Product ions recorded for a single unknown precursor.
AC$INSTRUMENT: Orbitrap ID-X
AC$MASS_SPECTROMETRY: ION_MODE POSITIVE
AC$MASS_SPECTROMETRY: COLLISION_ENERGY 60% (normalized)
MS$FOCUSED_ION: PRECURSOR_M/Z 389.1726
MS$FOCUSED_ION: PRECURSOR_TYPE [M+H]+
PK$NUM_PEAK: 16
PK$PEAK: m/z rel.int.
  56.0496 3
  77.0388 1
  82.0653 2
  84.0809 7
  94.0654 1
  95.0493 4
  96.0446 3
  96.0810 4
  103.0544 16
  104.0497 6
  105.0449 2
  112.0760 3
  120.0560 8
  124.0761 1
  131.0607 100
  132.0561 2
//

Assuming [M+H]+, what neutral mass results? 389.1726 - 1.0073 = 388.1653 Da.
Q: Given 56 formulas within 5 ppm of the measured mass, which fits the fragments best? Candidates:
C21H20N6O2 +1.4 ppm, 100%
C18H21FN6O3 -1.5 ppm, 100%
C19H25N4O3P -2.8 ppm, 100%
C13H24N8O4S +3.1 ppm, 100%
Result: C21H20N6O2 (+1.4 ppm, RDBE 15). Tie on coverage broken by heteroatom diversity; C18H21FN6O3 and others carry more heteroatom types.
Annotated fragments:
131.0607 C8H7N2+, loss of C13H14N4O2
120.0560 C6H6N3+, loss of C15H15N3O2
104.0497 C7H6N+, loss of C14H15N5O2
96.0810 C6H10N+, loss of C15H11N5O2
96.0446 C5H6NO+, loss of C16H15N5O
95.0493 C6H7O+, loss of C15H14N6O
84.0809 C5H10N+, loss of C16H11N5O2; tetrahydropyridinium (piperidine type)
Substructure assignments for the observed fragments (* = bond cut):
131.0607 *Cn1ncc2ccccc21
84.0809 *C1CCN(*)CC1
Annotation: O=C(Cn1ncc2ccccc21)N1CCC(c2nc(-c3ccccn3)no2)CC1, C21H20N6O2
